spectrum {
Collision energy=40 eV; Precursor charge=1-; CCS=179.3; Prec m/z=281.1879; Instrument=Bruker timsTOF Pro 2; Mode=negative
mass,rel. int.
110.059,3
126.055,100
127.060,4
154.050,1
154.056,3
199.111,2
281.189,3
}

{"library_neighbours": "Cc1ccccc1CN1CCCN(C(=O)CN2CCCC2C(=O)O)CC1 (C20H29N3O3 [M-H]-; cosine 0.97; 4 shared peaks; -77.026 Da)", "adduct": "[M-H]-", "candidate_formulas": "C8H26N8OS (+0.5 ppm), C12H27FN2O4 (-1.1 ppm), C15H26N2O3 (+3.0 ppm); 11 CHNOPSFCl formulas within 10 ppm", "formula": "C15H26N2O3", "rdbe": "4", "smiles": "CCN(C(=O)CN1CCC(C(=O)O)C1)C1CCCCC1", "name": "1-{[cyclohexyl(ethyl)carbamoyl]methyl}pyrrolidine-3-carboxylic acid"}
